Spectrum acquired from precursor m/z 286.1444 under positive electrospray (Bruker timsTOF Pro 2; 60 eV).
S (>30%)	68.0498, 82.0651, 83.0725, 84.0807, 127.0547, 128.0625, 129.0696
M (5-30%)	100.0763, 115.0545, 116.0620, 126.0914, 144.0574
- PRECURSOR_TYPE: [M+H]+
- Suggest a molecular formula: C17H19NO3
- Deduced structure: O=C(COc1cccc2ccccc12)N1CCCC(O)C1
